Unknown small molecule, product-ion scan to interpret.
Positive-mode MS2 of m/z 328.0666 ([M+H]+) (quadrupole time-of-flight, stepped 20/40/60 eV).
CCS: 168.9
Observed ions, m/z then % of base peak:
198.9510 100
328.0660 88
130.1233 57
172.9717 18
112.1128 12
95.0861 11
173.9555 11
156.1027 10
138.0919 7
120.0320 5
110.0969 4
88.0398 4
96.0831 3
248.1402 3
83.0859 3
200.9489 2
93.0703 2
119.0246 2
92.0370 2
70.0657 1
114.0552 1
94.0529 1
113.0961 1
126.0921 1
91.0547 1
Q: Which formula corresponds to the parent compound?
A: C13H18BrN3O2
Q: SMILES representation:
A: O=C(Nc1ccncc1Br)N1CCCC(CO)CC1
